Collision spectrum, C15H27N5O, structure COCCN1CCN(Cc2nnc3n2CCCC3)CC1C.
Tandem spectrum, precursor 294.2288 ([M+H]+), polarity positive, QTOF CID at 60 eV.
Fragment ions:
**minor (<5%)** 80.0501 83.0740 96.0685 96.0817 98.0969 128.1076
**moderate (5-30%)** 70.0661 82.0659 83.0613 84.0816 97.0769 156.1265
**major (>30%)** 111.0923
